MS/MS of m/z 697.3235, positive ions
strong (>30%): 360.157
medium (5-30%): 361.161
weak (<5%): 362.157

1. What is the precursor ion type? [2M+Na]+
2. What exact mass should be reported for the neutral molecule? 337.1678
3. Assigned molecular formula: C21H23NO3
4. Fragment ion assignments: 360.157 C21H23NNaO3+
5. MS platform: Bruker timsTOF Pro 2
6. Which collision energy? stepped 20/40/60 eV
7. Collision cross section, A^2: 265.8
